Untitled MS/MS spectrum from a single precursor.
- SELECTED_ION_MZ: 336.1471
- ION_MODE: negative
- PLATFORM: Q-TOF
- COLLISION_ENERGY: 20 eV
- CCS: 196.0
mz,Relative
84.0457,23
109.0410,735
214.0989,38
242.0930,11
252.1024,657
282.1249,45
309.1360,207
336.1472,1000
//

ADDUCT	[M-H]-
FORMULA	C18H19N5O2
NAME	N-[(5-cyclopropyl-1,3,4-oxadiazol-2-yl)methyl]-4-(3,5-dimethyl-1H-pyrazol-1-yl)benzamide
SMILES	Cc1cc(C)n(-c2ccc(C(=O)NCc3nnc(C4CC4)o3)cc2)n1
